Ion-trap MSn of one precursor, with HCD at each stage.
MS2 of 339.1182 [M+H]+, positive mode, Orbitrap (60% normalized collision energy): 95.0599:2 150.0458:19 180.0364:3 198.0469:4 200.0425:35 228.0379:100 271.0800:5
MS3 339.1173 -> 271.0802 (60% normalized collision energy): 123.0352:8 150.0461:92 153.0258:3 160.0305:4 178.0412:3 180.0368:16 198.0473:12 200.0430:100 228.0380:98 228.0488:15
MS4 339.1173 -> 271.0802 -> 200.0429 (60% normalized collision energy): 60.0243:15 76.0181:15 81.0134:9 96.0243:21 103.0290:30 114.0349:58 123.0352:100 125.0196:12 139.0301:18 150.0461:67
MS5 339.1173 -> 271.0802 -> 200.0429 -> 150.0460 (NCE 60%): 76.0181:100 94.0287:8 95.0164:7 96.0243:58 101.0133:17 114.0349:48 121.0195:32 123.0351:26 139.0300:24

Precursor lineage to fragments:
C14H14F3N6O+ -(C3H4N2)-> C11H10F3N4O+ -(C3H5NO)-> C8H5F3N3+ -(CF2)-> C7H5FN3+
Question: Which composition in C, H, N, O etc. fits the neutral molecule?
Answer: C14H13F3N6O
Question: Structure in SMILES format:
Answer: Cn1nc(C(F)(F)F)c2cc(C(=O)NCCn3cccn3)cnc21
